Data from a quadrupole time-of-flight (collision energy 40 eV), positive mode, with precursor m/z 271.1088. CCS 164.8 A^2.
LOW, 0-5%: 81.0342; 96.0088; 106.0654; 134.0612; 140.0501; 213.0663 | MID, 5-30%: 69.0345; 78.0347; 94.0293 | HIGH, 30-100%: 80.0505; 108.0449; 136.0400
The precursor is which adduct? [M+H]+. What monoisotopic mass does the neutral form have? 270.1004. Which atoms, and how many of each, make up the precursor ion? C15H15N2O3+. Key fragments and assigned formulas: 136.0400 C7H6NO2+; 108.0449 C6H6NO+; 80.0505 C5H6N+. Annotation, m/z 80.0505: C5H6N+. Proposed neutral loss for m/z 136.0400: C8H9NO. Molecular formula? C15H14N2O3. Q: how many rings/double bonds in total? 10. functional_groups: amide; benzene ring. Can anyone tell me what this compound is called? 5-cyclopropyl-N-(1,3-dihydro-2-benzofuran-5-yl)-1,3-oxazole-4-carboxamide. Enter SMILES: c1cc2c(cc1NC(=O)c1ncoc1C1CC1)COC2.
